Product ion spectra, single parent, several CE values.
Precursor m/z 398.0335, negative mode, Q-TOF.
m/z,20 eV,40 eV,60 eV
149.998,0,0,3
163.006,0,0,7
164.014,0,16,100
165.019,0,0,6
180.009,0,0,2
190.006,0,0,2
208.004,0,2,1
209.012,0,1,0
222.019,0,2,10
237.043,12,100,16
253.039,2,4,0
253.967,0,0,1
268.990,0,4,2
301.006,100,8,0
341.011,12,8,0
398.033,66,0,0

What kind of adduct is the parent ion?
[M-H]-
What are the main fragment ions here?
301.006 C11H10ClN2O4S-; 237.043 C11H10ClN2O2-
Which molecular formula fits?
C14H14ClN5O5S
Enter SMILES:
CCOC(=O)c1c(Cl)c2ncc(S(=O)(=O)Nc3noc(C)n3)cc2n1C
